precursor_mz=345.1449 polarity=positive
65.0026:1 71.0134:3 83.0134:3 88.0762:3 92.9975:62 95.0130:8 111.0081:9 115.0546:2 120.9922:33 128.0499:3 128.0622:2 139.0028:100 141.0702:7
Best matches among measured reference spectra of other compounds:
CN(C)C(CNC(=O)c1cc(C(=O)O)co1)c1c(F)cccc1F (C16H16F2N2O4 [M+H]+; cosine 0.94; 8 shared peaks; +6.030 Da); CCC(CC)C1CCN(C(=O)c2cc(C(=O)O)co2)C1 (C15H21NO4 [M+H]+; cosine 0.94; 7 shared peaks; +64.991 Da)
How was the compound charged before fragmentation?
[M+H]+
Mass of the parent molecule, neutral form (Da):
344.1372
Formula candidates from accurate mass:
C18H20N2O5 (+1.2 ppm), C11H18ClFN10 (-3.6 ppm), C11H25FN4O3S2 (+7.0 ppm), C13H18F2N6O3 (-9.4 ppm); 72 CHNOPSFCl formulas within 10 ppm
Which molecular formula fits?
C18H20N2O5
Give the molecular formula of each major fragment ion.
139.0028 C6H3O4+; 120.9922 C6HO3+; 92.9975 C5HO2+
Proposed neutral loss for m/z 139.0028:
C12H18N2O
Elucidated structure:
O=C(O)c1coc(C(=O)NCC(c2ccccc2)N2CCOCC2)c1
Instrument:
Bruker timsTOF Pro 2
Energy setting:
60 eV
CCS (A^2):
183.9
